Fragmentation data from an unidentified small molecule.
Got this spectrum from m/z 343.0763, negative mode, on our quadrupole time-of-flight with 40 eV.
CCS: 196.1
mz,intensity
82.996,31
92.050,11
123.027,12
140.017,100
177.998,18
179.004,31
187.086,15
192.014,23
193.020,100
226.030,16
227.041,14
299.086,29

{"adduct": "[M-H]-", "formula": "C17H16N2O4S", "smiles": "CN(C(=O)c1ccc(C(=O)O)s1)C1CCN(c2ccccc2)C1=O"}
